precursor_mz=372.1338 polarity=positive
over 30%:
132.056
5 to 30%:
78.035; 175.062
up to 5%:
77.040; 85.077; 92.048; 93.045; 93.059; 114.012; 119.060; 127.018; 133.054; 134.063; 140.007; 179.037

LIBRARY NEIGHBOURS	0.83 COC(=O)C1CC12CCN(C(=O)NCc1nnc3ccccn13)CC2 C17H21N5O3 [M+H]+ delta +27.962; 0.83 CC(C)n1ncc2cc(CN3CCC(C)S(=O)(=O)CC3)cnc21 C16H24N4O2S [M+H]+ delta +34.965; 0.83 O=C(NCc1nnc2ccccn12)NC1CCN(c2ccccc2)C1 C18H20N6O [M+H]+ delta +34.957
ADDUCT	[M+H]+
NEUTRAL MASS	371.1261
CANDIDATE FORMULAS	C11H23Cl2F4N5 (-0.4 ppm), C17H18ClN7O (+1.0 ppm), C13H24Cl2FN5O2 (-7.0 ppm); 97 CHNOPSFCl formulas within 10 ppm
FORMULA	C17H18ClN7O
FRAGMENTS	175.062 C8H7N4O+; 132.056 C7H6N3+; 78.035 C5H4N+
SMILES	O=C(NCc1nnc2ccccn12)N1CCN(c2ccncc2Cl)CC1
INSTRUMENT	Bruker timsTOF Pro 2
COLLISION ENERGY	60 eV
CCS	176.8
